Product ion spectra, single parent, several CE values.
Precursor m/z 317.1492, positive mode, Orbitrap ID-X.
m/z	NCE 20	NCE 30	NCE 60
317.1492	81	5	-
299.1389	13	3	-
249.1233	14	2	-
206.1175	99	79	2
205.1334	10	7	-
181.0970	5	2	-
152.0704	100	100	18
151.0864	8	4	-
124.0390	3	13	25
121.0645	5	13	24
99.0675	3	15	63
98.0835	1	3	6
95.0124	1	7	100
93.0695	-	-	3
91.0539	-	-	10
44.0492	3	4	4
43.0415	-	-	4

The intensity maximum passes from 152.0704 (C8H10NO2+) at low energy to 95.0124 (C5H3O2+) at high energy.
ADDUCT	[M+H]+
FORMULA	C17H20N2O4
SMILES	Cc1ccccc1OCC(=O)NCCCNC(=O)c1ccco1
